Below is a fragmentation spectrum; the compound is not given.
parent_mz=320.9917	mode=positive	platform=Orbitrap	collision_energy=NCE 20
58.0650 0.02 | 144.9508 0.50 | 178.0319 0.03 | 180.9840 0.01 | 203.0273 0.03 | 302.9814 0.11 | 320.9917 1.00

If [M+H]+ is correct, the neutral compound is 320.9917 - 1.0073 = 319.9844 Da.
Of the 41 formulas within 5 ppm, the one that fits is C14H9ClN2OS2 (-0.2 ppm, RDBE 11).
Major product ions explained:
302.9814 C14H8ClN2S2+, loss of water (H2O)
144.9508 C5H2ClOS+, loss of C9H8N2S
Substructure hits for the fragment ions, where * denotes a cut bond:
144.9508 *C(=O)c1ccc(Cl)s1
Verdict: n1c(-c2ccccc2)csc1NC(=O)c1ccc(Cl)s1 (formula C14H9ClN2OS2).
